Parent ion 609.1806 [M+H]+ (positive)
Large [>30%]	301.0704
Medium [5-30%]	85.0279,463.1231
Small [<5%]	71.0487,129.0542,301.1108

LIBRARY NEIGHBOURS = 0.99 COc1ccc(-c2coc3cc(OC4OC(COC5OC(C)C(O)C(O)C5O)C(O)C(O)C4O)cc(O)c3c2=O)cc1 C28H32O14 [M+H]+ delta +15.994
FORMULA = C28H32O15
PRECURSOR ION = C28H33O15+
CLASS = Flavonoids / Flavonoid glycosides
SMILES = COc1ccc(-c2cc(=O)c3c(O)cc(OC4OC(COC5OC(C)C(O)C(O)C5O)C(O)C(O)C4O)cc3o2)cc1O
NAME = diosmin
INSTRUMENT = Orbitrap ID-X
COLLISION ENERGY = 20% (normalized)
